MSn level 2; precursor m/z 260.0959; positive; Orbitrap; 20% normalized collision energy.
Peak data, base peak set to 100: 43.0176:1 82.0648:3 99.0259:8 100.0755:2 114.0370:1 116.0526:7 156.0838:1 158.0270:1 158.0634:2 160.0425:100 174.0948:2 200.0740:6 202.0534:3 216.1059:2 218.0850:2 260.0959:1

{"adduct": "[M+H]+", "formula": "C11H17NO4S", "smiles": "C(C)(=O)SC1CC(CO)N(C(=O)OCC=C)C1"}
